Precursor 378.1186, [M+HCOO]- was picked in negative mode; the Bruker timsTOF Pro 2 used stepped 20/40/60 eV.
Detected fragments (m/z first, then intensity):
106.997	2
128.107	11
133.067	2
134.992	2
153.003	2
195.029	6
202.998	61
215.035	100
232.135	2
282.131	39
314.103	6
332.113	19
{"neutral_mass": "333.1210", "precursor_ion": "C16H22F2NO5S-", "fragments": "332.113 C15H20F2NO3S-, 215.035 C10H9F2OS-, 202.998 C8H5F2O2S-", "neutral_losses": "CH2O2 (formic acid from the adduct) to 332.113", "formula": "C15H21F2NO3S", "rdbe": "5", "groups": "amide; benzene ring", "smiles": "CC(C(=O)NC(C)(C)C)S(=O)Cc1cccc(OC(F)F)c1"}
